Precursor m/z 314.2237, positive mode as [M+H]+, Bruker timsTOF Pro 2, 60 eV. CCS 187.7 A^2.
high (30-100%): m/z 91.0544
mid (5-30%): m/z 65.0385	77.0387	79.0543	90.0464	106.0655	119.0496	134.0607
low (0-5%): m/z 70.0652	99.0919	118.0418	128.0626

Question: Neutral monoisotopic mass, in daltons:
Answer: 313.2154
Question: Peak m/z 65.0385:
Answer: C5H5+
Question: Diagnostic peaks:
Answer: 91.0544 = benzyl/tropylium, 77.0387 = phenyl
Question: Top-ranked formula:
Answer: C19H27N3O
Question: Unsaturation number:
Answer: 8
Question: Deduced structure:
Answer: C1C=CCC(NC(=O)c2cccc(CN3CCN(C)CC3)c2)C1
